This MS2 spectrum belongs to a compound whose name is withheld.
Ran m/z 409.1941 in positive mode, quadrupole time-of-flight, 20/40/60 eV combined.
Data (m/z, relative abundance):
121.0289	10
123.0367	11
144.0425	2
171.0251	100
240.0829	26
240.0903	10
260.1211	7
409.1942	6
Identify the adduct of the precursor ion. [M+H]+. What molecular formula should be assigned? C21H26F2N2O4. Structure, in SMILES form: O=C(C1CCCN1C(=O)c1ccccc1OC(F)F)N1CC(C2CCOCC2)C1.
